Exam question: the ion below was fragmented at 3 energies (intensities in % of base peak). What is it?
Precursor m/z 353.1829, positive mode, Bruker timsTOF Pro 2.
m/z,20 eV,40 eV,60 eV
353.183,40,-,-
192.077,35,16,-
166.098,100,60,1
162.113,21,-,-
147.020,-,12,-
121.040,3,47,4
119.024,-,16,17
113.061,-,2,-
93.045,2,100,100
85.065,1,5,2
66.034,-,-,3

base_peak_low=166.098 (C8H12N3O+); base_peak_high=93.045 (C5H5N2+)
{"adduct": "[M+H]+", "fragments": "192.077 C9H10N3O2+; 166.098 C8H12N3O+; 162.113 C7H16NO3+; 147.020 C7H3N2O2+; 121.040 C6H5N2O+; 119.024 C6H3N2O+; 93.045 C5H5N2+", "formula": "C16H24N4O5", "smiles": "COCC(C)(CC(=O)OC)NC(=O)Nc1ccnc(C(=O)N(C)C)c1"}
